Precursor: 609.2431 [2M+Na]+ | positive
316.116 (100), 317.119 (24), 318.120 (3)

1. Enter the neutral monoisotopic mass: 293.1263
2. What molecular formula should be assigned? C15H19NO5
3. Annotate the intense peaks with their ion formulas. 316.116 C15H19NNaO5+
4. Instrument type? Bruker timsTOF Pro 2
5. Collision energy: stepped 20/40/60 eV
6. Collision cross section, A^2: 237.7
